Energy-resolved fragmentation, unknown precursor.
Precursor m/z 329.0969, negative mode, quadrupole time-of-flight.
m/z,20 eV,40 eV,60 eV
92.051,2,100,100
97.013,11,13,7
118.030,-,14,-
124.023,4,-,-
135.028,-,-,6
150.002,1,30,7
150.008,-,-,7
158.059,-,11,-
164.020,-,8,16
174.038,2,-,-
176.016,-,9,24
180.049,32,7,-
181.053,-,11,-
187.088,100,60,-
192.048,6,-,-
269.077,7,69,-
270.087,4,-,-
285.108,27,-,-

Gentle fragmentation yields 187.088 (C11H11N2O-) as the main ion, while stronger fragmentation makes 92.051 (C6H6N-) the main ion.
1. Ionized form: [M-H]-
2. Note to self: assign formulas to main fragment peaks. 285.108 C16H17N2OS-, 269.077 C15H13N2OS-, 187.088 C11H11N2O-, 180.049 C9H10NOS-, 176.016 C9H6NOS-, 158.059 C10H8NO-, 150.002 C7H4NOS-, 118.030 C7H4NO-
3. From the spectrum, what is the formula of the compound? C17H18N2O3S
4. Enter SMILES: OC(=O)c1sccc1CN(C)C1CCN(c2ccccc2)C1=O
